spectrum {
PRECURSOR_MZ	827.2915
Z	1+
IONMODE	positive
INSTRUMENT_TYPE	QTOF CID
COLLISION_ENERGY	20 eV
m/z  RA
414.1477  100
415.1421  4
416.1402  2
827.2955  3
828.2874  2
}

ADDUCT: [2M+H]+
FORMULA: C21H23N3O4S
